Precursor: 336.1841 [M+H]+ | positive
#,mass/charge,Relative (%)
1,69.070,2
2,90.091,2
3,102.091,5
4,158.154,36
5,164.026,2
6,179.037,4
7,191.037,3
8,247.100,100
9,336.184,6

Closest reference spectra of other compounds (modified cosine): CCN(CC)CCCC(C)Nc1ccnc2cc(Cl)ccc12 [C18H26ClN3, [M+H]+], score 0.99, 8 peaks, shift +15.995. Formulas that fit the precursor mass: C13H23F2N5O3 (-0.2 ppm), C11H25F4N5S (+0.4 ppm), C15H29NO5S (+0.5 ppm), C18H26ClN3O (+1.1 ppm), C16H31ClNO2P (-3.8 ppm); 14 CHNOPSFCl formulas within 5 ppm. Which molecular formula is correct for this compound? C18H26ClN3O. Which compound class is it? Aminoquinolines and derivatives. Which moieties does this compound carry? alcohol, tertiary amine, benzene ring, pyridine, aryl chloride. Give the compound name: Hydroxychloroquine. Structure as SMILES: c12ccc(Cl)cc1nccc2NC(C)CCCN(CC)CCO. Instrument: Orbitrap ID-X. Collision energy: NCE 30.
